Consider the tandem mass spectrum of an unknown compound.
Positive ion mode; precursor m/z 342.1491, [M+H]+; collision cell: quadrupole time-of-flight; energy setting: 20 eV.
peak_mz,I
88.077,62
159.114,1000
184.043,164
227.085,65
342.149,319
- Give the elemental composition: C15H23N3O4S
- Any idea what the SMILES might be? c1cc(C(C)N(C)CC(=O)N2CCOCC2)ccc1S(N)(=O)=O
